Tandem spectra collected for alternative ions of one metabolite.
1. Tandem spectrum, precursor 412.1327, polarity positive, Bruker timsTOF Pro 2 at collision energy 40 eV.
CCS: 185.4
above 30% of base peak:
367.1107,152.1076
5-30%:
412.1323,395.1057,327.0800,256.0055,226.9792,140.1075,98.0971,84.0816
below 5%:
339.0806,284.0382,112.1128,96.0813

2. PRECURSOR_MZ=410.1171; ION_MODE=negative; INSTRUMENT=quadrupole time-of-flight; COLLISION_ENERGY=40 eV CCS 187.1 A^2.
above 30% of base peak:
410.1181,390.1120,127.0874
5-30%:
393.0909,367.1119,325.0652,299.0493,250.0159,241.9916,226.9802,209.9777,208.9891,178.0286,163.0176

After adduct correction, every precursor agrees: 411.1254 from 412.1327 as [M+H]+, 411.1244 from 410.1171 as [M-H]-.
1. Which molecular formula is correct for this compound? C16H21F4N3O3S
2. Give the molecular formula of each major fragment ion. from the [M+H]+ precursor, 395.1057 C16H19F4N2O3S+, 367.1107 C15H19F4N2O2S+, 256.0055 C8H6F4NO2S+, 140.1075 C8H14NO+, 98.0971 C6H12N+
3. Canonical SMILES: NC(=O)C1CCCN(CCCNS(=O)(=O)c2ccc(F)c(C(F)(F)F)c2)C1
4. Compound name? 1-{3-[4-fluoro-3-(trifluoromethyl)benzenesulfonamido]propyl}piperidine-3-carboxamide
